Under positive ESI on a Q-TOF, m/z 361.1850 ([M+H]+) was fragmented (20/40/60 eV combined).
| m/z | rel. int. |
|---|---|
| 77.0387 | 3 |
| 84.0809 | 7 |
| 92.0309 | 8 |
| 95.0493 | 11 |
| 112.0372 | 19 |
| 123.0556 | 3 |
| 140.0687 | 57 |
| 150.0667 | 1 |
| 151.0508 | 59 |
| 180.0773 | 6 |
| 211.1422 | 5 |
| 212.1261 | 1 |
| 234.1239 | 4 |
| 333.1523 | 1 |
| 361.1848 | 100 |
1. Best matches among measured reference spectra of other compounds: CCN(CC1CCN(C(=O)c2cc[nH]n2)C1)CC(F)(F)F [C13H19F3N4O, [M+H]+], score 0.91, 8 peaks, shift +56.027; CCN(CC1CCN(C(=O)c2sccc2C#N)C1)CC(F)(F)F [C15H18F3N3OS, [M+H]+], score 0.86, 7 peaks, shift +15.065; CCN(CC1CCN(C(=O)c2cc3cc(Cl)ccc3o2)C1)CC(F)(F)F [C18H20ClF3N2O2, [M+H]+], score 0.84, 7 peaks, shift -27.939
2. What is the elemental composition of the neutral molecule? C16H23F3N4O2
3. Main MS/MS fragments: 151.0508 C7H7N2O2+, 140.0687 C5H9F3N+, 112.0372 C3H5F3N+
4. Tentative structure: CCN(CC1CCN(C(=O)c2c(C)c(C)n[nH]c2=O)C1)CC(F)(F)F
